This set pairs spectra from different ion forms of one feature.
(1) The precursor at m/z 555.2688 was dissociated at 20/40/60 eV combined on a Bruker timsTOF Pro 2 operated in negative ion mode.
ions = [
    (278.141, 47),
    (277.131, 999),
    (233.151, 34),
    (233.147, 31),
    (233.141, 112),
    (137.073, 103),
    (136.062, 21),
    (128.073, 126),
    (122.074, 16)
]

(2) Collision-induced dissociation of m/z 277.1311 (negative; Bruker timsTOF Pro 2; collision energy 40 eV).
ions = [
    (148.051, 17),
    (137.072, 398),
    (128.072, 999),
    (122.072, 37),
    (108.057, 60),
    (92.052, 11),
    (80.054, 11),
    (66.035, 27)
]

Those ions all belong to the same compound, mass 278.1380 from 555.2688 as [2M-H]-; 278.1384 from 277.1311 as [M-H]-.
Formula: C13H18N4O3
Fragments: from the [2M-H]- precursor, 277.131 C13H17N4O3-, 233.141 C12H17N4O-, 128.073 C6H10NO2-
Smiles: O=C(O)C1CCCN(C(=O)Cn2cc(C3CC3)nn2)C1
Name: 1-[2-(4-cyclopropyl-1H-1,2,3-triazol-1-yl)acetyl]piperidine-3-carboxylic acid
